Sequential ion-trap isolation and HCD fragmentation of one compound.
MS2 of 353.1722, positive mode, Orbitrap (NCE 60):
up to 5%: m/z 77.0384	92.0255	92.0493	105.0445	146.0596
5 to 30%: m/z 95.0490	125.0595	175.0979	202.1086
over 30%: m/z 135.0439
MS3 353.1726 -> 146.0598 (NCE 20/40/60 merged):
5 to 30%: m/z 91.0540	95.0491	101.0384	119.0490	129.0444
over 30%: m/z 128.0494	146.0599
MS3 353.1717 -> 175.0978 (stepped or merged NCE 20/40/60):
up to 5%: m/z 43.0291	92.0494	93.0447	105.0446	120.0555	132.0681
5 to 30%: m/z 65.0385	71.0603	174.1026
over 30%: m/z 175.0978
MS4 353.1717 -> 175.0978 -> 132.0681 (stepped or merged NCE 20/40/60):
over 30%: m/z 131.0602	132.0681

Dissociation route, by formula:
C18H21N6O2+ -(C9H13N5O)-> C9H8NO+
C18H21N6O2+ -(C9H10N2O2)-> C9H11N4+ -(CH3N2)-> C8H8N2+
Q: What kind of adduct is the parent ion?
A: [M+H]+
Q: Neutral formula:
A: C18H20N6O2
Q: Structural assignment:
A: CCc1nc(C2CN(C(=O)c3ccc(OC)cc3)Cc3cn[nH]c32)n[nH]1
